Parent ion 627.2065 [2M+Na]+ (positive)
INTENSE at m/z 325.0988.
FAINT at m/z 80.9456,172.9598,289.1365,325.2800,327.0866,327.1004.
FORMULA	C16H18N2O2S
PRECURSOR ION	C32H36N4NaO4S2+
INSTRUMENT	Bruker timsTOF Pro 2
COLLISION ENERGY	40 eV
CCS	252.1
